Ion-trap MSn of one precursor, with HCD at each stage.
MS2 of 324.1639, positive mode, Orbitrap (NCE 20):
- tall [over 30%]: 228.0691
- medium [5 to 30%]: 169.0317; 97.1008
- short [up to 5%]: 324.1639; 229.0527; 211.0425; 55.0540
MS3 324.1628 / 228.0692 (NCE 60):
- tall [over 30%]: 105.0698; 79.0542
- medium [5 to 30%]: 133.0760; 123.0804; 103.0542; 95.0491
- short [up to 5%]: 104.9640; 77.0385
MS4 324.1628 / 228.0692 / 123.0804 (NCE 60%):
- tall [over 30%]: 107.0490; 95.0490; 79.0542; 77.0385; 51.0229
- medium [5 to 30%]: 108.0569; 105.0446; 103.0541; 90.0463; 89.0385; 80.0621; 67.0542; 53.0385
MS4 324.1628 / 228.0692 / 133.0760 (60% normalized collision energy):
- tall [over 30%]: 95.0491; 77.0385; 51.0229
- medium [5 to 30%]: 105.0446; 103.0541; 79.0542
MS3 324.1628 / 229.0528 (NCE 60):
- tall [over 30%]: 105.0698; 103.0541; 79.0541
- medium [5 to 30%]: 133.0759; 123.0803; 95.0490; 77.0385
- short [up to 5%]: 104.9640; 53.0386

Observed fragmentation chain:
C17H26NO3S+, minus C7H12 gives C10H14NO3S+, minus C2H3NO2S gives C8H11O+
adduct	[M+H]+
formula	C17H25NO3S
smiles	Cc1ccc(S(=O)(=O)CC(=O)NC2CCCCCC2)cc1C
